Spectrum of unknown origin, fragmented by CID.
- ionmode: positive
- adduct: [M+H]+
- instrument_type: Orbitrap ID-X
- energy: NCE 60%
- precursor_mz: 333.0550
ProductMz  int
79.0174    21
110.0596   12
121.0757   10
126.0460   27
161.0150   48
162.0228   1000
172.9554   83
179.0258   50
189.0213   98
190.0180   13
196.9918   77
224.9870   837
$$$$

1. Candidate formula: C17H14Cl2N2O
2. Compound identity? 1-[5-(3,5-dichlorophenyl)furan-2-yl]-N-(pyridin-2-ylmethyl)methanamine
3. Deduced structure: c1(Cl)cc(Cl)cc(-c2ccc(CNCc3ccccn3)o2)c1
